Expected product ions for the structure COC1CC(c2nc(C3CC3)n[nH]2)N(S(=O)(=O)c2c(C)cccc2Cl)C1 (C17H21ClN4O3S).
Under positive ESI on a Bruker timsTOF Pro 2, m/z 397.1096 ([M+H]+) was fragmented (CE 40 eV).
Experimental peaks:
(73.053 : 0.43) (110.019 : 0.33)(C6H6S+) (125.016 : 0.80)(C7H6Cl+) (136.088 : 0.46)(C7H10N3+) (144.988 : 1.00)(C6H6ClS+) (149.096 : 0.34) (158.072 : 0.85)(C9H8N3+) (159.079 : 0.53) (160.088 : 0.76)(C9H10N3+) (172.983 : 0.80)(C7H6ClOS+) (175.098 : 0.58)(C9H11N4+) (205.009 : 0.38)
CCS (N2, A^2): 183.8
